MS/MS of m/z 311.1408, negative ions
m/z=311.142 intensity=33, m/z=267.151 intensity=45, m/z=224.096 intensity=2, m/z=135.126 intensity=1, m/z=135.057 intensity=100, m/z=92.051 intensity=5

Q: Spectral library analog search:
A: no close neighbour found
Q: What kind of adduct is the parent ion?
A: [M-H]-
Q: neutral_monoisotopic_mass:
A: 312.1474
Q: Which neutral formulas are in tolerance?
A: C12H26Cl2N4O (-0.9 ppm), C18H20N2O3 (+2.2 ppm), C13H21ClN6O (+4.9 ppm), C11H17FN8O2 (+7.1 ppm), C13H26F2N2S2 (-7.9 ppm); 36 CHNOPSFCl formulas within 10 ppm
Q: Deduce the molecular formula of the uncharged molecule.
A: C18H20N2O3
Q: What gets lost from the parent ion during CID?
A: CO2 (carbon dioxide) to 267.151
Q: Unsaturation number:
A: 10
Q: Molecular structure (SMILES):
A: Cc1ncc(C(=O)O)cc1C(=O)NCc1ccc(C(C)C)cc1
Q: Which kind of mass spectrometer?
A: Bruker timsTOF Pro 2
Q: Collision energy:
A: 20/40/60 eV combined
Q: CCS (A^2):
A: 191.5
